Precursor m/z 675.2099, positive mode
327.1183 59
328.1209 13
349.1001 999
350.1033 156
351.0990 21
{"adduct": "[2M+Na]+", "formula": "C15H19FN2O3S", "instrument": "Bruker timsTOF Pro 2", "collision_energy": "20/40/60 eV combined", "ccs": "252.5"}
